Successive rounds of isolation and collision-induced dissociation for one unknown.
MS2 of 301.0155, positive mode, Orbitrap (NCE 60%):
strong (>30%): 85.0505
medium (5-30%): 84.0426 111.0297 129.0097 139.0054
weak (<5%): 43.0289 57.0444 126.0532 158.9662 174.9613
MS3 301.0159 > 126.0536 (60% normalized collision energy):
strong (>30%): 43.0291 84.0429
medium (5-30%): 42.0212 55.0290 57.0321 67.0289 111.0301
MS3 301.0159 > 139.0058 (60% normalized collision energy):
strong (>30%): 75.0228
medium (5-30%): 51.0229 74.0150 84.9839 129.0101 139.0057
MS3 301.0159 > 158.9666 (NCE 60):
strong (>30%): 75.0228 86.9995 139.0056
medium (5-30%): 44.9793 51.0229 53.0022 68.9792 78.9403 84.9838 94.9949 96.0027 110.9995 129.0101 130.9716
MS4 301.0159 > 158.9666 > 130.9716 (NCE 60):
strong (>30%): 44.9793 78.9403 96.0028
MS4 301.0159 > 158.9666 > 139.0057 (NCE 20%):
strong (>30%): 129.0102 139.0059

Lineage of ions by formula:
C10H10ClN4O3S+ -(C6H4ClO2S)-> C4H6N4O+
C10H10ClN4O3S+ -(C4H6N4O2)-> C6H4ClOS+ -(CO)-> C5H4ClS+
adduct	[M+H]+
formula	C10H9ClN4O3S
smiles	n1cnc(NC(=O)CS(=O)(=O)c2ccc(Cl)cc2)[nH]1
